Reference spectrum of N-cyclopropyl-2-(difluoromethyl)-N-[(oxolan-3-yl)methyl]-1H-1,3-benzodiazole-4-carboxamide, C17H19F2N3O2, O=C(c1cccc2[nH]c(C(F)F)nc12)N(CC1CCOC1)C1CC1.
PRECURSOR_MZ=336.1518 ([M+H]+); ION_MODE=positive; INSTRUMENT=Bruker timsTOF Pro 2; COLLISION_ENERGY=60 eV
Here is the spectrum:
#mz	I(rel)	assignment
195.042	98
175.031	18
167.042	100	C8H5F2N2+
155.027	17
147.036	17
140.032	15
117.045	50
116.037	13	C7H4N2+
